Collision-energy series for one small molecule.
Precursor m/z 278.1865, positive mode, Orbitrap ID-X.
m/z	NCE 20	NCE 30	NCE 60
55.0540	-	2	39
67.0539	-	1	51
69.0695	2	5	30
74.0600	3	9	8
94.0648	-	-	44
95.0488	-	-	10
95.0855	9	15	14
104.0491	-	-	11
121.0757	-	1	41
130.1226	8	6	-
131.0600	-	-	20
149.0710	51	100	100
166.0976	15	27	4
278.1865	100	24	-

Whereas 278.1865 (C15H24N3O2+) is the most intense fragment under gentle conditions, 149.0710 (C8H9N2O+) prevails under harsh ones.
- Name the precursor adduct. [M+H]+
- Assigned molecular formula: C15H23N3O2
- Structure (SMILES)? CC(C)c1ncncc1C(=O)NC1CCOC(C)(C)C1
